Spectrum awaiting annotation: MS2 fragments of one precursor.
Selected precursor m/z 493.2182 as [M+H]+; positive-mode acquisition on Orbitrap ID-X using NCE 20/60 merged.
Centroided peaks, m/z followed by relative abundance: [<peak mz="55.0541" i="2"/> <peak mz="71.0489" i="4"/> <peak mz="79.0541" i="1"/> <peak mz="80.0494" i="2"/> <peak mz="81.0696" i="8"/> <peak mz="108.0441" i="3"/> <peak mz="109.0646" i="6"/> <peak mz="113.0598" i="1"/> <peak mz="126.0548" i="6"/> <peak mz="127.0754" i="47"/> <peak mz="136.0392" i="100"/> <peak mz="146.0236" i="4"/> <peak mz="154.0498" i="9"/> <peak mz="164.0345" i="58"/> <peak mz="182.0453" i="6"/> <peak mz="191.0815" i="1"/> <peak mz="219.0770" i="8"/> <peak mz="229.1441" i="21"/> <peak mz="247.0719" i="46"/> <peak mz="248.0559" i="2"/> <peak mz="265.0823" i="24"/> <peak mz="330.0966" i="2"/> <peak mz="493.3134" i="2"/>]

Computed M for [M+H]+: 493.2182 - 1.0073 = 492.2109
Q: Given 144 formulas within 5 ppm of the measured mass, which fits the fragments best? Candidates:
C20H28F4N6O4 +0.2 ppm, 93%
C24H32N2O9 +0.3 ppm, 100%
C19H29N10O4P -0.3 ppm, 100%
C17H32N8O7S -1.1 ppm, 99%
C25H36N2O4S2 -1.5 ppm, 100%
Parsimony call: C24H32N2O9 (+0.3 ppm, RDBE 10) beats C19H29N10O4P, which covers the fragments equally but needs more heteroatom kinds.
The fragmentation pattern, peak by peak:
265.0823 C12H13N2O5+, loss of C12H20O4
247.0719 C12H11N2O4+, loss of C12H22O5
229.1441 C12H21O4+, loss of C12H12N2O5
164.0345 C8H6NO3+, loss of C16H27NO6
154.0498 C7H8NO3+, loss of C17H25NO6
136.0392 C7H6NO2+, loss of C17H27NO7
127.0754 C7H11O2+, loss of C17H22N2O7
Substructure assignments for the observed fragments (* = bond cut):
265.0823 *OC(=O)C(=CC)NC(=O)c1cccc(NC=O)c1O
247.0719 *C(=O)C(=CC)NC(=O)c1cccc(NC=O)c1O
229.1441 *C(C)C(OC(=O)C(C)CC)C(CC)C(=O)O
164.0345 *C(=O)c1cccc(NC=O)c1O
Q: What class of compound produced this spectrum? Benzoic acids and derivatives
Spectrum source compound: C(C)=C(NC(=O)c1cccc(NC=O)c1O)C(=O)OC(C)C(OC(=O)C(C)CC)C(CC)C(=O)O, C24H32N2O9.
